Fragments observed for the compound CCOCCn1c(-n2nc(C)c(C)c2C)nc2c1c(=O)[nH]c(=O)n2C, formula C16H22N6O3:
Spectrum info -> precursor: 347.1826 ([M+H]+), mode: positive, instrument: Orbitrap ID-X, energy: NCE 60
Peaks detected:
peak_list:
  67.0290: 13
  111.0916: 14  # C6H11N2+
  120.0556: 28
  123.0916: 78
  139.0865: 100
  148.0869: 15
  189.1135: 21
  229.1086: 23
